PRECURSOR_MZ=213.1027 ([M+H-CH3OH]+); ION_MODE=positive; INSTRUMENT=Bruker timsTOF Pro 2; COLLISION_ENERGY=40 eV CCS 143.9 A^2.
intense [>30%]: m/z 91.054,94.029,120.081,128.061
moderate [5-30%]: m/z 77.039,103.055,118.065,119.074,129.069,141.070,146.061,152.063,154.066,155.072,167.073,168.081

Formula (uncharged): C14H16N2O2. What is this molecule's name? N-{[3-(methoxymethyl)phenyl]methyl}-1H-pyrrole-2-carboxamide. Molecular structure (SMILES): COCc1cccc(CNC(=O)c2ccc[nH]2)c1.
